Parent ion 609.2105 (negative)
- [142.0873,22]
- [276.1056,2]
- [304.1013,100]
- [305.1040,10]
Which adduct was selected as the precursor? [2M-H]-
Deduce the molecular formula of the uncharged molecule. C16H19NO3S
Ion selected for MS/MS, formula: C32H37N2O6S2-
Can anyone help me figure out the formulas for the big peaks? 304.1013 C16H18NO3S-; 142.0873 C7H12NO2-
Best-matching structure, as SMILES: CC(CN(C(=O)C1CSc2ccccc21)C1CC1)C(=O)O
Known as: 3-[N-cyclopropyl-1-(2,3-dihydro-1-benzothiophen-3-yl)formamido]-2-methylpropanoic acid
Instrument: Bruker timsTOF Pro 2
Collision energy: 20 eV
Collision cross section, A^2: 240.3
